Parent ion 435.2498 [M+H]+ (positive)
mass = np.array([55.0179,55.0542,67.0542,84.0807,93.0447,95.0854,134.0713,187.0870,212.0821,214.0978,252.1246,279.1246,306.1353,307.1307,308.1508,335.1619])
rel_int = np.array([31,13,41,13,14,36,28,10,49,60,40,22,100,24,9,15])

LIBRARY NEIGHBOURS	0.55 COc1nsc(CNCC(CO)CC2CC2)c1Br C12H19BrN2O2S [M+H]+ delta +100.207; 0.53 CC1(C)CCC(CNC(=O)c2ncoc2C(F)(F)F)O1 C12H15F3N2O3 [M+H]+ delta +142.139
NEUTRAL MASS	434.2430
FORMULA	C24H30N6O2
FRAGMENTS	306.1353 C17H16N5O+, 214.0978 C12H12N3O+, 212.0821 C12H10N3O+
DIAGNOSTIC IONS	84.0807 = tetrahydropyridinium (piperidine type)
SMILES	C=CC(=O)Nc1cccc(Nc2cc(N3CCCCC3CCO)nc3c(CC)cnn23)c1
NAME	CDK12-IN-E9
INSTRUMENT	Orbitrap ID-X
COLLISION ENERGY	60% (normalized)
